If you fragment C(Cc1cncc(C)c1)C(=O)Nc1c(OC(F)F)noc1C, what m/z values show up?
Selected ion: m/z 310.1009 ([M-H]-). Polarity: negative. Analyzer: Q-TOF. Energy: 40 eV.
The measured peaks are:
pk 188.0710 999, pk 120.0818 80 C8H10N-, pk 126.0732 73
CCS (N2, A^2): 176.7
